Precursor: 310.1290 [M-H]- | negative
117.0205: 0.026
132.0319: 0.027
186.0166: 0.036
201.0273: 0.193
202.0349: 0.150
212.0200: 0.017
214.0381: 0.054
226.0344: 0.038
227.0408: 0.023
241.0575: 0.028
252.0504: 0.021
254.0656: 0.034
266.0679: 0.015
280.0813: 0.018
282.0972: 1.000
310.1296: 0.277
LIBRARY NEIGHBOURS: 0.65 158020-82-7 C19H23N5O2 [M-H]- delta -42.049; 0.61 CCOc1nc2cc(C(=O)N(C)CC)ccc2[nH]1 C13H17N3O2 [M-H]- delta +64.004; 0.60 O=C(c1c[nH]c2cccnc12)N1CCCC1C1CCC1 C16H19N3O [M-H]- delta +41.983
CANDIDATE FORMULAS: C10H22ClN5O4 (+0.8 ppm), C14H16F3N5 (+1.6 ppm), C11H17F4N5O (-2.1 ppm), C8H18F5N5O2 (-5.8 ppm), C11H20F3N5S (-9.2 ppm); 26 CHNOPSFCl formulas within 10 ppm
FORMULA: C14H16F3N5
FRAGMENTS: 282.0972 C12H11F3N5-, 254.0656 C10H7F3N5-, 226.0344 C8H3F3N5-, 202.0349 C6H3F3N5-
GROUPS: pyrrolidine, imidazole, pyrimidine, trifluoromethyl
SMILES: FC(F)(F)c1nc(N2CCCC2C2CCC2)c2nc[nH]c2n1
INSTRUMENT: Bruker timsTOF Pro 2
COLLISION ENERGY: 40 eV
CCS: 167.8
